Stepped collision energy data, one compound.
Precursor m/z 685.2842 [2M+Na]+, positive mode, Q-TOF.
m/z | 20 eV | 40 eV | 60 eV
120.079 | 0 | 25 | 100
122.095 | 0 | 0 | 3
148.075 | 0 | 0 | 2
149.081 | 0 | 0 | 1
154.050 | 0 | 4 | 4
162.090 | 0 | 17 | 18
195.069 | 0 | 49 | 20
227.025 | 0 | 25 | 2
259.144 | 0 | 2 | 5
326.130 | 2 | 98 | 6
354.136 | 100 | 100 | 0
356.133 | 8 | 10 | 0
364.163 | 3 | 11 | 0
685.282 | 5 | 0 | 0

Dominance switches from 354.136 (C16H21N5NaOS+) to 120.079 (C6H11NNa+) across the collision energy range.
FRAGMENTS	354.136 C16H21N5NaOS+, 162.090 C8H13NNaO+, 120.079 C6H11NNa+
FORMULA	C16H21N5OS
SMILES	Cc1cccc(-n2nnnc2SCC(=O)N2CCC(C)CC2)c1
